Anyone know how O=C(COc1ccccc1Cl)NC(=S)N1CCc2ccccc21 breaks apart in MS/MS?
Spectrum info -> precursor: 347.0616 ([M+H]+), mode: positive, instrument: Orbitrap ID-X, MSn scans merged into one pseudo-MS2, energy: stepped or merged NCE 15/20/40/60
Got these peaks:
51.0229 0.15, 75.0228 0.25 [C6H3+], 77.0385 0.18 [C6H5+], 95.0490 0.11 [C6H7O+],
119.0490 0.09 [C8H7O+], 120.0805 0.17 [C8H10N+], 128.0493 1.00, 129.0446 0.23,
145.0759 0.23, 146.0599 0.62, 162.0370 0.78 [C9H8NS+], 219.0588 0.25 [C11H11N2OS+]
